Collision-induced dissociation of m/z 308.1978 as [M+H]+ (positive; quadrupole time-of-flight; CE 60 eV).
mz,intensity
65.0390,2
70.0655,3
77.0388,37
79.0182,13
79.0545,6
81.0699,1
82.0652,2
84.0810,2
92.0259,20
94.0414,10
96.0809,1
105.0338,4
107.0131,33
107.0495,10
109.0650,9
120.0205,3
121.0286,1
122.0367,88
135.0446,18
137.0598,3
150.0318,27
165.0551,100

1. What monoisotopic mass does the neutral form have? 307.1896
2. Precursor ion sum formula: C16H26N3O3+
3. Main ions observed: 165.0551 C9H9O3+; 135.0446 C8H7O2+; 109.0650 C7H9O+; 107.0495 C7H7O+; 105.0338 C7H5O+; 79.0545 C6H7+; 77.0388 C6H5+
4. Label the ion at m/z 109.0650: C7H9O+
5. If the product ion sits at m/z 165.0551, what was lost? C7H17N3
6. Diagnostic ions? 135.0446 = methylenedioxybenzyl or methoxybenzoyl, 105.0338 = benzoyl, 77.0388 = phenyl
7. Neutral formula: C16H25N3O3
8. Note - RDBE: 6
9. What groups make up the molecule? amide, methoxy, tertiary amine, benzene ring, piperazine
10. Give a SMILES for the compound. COc1ccc(C(=O)NCC2CN(C)CCN2C)c(OC)c1
